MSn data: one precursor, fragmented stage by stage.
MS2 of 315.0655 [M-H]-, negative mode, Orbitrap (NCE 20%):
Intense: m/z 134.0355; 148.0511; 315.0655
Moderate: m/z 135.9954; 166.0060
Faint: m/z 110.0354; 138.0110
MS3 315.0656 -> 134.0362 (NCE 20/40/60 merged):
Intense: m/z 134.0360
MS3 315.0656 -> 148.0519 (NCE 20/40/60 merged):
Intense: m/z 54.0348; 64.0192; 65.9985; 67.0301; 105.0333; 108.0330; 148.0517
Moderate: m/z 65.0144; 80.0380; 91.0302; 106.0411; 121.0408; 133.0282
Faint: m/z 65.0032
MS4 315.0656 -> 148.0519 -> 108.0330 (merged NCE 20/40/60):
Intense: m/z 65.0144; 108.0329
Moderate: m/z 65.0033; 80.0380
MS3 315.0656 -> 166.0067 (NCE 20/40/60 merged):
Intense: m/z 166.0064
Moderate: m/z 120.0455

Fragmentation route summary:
C15H12ClN4O2- -(C9H8ClNO)-> C6H4N3O-
C15H12ClN4O2- -(C8H6ClNO)-> C7H6N3O- -(C2H2N)-> C5H4N2O-
C15H12ClN4O2- -(C7H7N3O)-> C8H5ClNO-
Question: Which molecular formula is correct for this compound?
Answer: C15H13ClN4O2
Question: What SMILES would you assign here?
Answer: c1cc(Cl)ccc1CNC(=O)Cn1ccn2nccc2c1=O
